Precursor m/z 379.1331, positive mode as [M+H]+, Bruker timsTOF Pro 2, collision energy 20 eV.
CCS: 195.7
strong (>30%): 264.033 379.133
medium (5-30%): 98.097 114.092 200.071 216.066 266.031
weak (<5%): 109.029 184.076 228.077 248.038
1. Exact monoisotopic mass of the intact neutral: 378.1249
2. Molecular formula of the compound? C18H22N2O5S
3. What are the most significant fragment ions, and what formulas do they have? 264.033 C12H10NO4S+; 200.071 C12H10NO2+; 98.097 C6H12N+
4. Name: N-{4-[(2,6-dimethylmorpholin-4-yl)sulfonyl]phenyl}-5-methylfuran-2-carboxamide
5. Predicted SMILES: Cc1ccc(C(=O)Nc2ccc(S(=O)(=O)N3CC(C)OC(C)C3)cc2)o1
